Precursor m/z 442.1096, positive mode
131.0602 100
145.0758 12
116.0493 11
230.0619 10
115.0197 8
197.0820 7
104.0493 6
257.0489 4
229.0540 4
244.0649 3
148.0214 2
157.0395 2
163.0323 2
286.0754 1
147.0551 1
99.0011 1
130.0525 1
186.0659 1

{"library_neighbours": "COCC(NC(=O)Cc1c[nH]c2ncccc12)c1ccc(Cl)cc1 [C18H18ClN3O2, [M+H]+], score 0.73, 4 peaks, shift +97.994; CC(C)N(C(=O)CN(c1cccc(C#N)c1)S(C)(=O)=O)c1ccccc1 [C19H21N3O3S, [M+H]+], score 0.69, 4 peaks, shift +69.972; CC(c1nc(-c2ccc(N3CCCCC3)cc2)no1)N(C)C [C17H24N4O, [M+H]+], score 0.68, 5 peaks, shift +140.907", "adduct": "[M+H]+", "formula": "C21H20ClN5O2S", "precursor_ion": "C21H21ClN5O2S+", "name": "2-(2-chloro-4,6-dimethylphenoxy)-N-[4-(3-methyl[1,2,4]triazolo[3,4-b][1,3,4]thiadiazol-6-yl)benzyl]acetamide", "smiles": "c1cc(CNC(=O)COc2c(C)cc(C)cc2Cl)ccc1-c1nn2c(C)nnc2s1", "instrument": "Orbitrap ID-X", "collision_energy": "NCE 60%"}
